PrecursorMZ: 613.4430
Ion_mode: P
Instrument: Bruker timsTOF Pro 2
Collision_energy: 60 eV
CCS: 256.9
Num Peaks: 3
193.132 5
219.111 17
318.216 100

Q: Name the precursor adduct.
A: [2M+Na]+
Q: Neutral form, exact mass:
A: 295.2260
Q: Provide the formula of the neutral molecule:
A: C16H29N3O2
Q: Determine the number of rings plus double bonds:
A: 4
Q: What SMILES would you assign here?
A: C1CCCN(C(=O)C(C)NC(=O)NC2CCCCC2)C1C
